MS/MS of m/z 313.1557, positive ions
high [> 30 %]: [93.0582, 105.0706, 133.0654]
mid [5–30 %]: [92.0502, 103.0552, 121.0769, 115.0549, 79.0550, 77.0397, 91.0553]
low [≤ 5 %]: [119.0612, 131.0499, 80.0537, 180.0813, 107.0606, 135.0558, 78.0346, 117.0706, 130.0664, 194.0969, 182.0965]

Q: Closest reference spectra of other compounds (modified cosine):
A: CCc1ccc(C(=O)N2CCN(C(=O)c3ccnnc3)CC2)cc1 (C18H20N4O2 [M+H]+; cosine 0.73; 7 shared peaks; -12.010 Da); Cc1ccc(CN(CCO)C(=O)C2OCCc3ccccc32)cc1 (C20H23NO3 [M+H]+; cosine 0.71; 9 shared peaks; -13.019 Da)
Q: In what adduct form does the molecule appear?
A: [M+H]+
Q: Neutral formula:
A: C18H20N2O3
Q: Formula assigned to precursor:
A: C18H21N2O3+
Q: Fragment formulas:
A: 133.0654 C9H9O+, 121.0769 C7H9N2+, 115.0549 C9H7+, 105.0706 C8H9+, 103.0552 C8H7+, 93.0582 C6H7N+, 92.0502 C6H6N+, 79.0550 C6H7+
Q: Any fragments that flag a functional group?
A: 91.0553 = benzyl/tropylium; 77.0397 = phenyl
Q: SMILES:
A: O=C(C1OCCc2ccccc21)N(CCO)Cc1cccnc1
Q: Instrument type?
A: Bruker timsTOF Pro 2
Q: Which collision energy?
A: 60 eV
Q: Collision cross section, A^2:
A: 174.4
